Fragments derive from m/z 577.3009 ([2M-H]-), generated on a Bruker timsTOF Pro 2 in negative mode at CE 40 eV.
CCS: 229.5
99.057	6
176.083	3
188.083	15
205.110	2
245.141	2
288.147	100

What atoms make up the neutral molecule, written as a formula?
C14H19N5O2
Count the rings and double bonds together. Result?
8
SMILES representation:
Cc1nc2c(c(C)c1CNC(=O)NC1CC1)c(=O)[nH]n2C
